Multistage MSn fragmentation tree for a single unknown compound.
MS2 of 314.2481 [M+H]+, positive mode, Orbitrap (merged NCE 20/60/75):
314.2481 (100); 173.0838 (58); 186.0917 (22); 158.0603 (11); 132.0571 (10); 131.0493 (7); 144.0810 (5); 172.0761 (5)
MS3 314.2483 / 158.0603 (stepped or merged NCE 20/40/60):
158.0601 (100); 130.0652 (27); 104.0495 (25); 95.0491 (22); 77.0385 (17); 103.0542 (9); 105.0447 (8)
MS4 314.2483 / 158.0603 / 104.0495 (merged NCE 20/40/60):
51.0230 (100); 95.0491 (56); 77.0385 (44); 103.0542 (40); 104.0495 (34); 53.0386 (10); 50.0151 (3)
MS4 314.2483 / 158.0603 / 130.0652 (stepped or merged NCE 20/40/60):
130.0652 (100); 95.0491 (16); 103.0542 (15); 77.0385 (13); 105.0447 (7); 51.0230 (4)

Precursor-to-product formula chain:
C21H32NO+, minus C11H24 gives C10H8NO+, minus C3H2O gives C7H6N+
C21H32NO+, minus C11H24 gives C10H8NO+, minus CO gives C9H8N+
Formula: C21H31NO
Name: 1-Methyl-2-undecylquinolin-4(1H)-one
Smiles: CCCCCCCCCCCc1cc(=O)c2ccccc2n1C
